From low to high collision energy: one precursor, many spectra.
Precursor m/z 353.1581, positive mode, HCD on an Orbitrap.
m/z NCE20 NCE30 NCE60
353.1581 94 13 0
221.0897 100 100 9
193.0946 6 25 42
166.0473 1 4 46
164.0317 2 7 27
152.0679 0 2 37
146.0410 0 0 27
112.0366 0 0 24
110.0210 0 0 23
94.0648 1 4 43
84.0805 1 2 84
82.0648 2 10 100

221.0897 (C9H12F3N2O+) rules the low-energy spectrum, and 82.0648 (C5H8N+) rules the high-energy one.
ADDUCT: [M+H]+
FORMULA: C17H19F3N4O
SMILES: Cc1nc2ccccc2n1C1CN(C2CCN(CC(F)(F)F)C2=O)C1
